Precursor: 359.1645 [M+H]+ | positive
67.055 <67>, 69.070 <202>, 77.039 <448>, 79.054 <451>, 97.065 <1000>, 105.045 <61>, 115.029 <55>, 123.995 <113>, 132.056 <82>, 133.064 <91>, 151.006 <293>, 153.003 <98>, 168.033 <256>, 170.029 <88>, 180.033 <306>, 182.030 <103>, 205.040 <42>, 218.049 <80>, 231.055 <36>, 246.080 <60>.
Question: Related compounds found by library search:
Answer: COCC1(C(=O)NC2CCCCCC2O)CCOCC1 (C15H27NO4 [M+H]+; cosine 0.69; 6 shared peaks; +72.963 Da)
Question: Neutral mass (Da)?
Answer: 358.1560
Question: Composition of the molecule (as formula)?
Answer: C19H23ClN4O
Question: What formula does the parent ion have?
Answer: C19H24ClN4O+
Question: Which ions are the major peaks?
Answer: 97.065 C6H9O+, 79.054 C6H7+, 77.039 C6H5+
Question: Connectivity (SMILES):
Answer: O=C(NC1CC2CN(c3nc(C)c(C#N)cc3Cl)CC21)C1CC1(C)C
Question: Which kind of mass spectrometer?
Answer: Bruker timsTOF Pro 2
Question: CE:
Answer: 60 eV
Question: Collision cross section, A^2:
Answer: 186.7
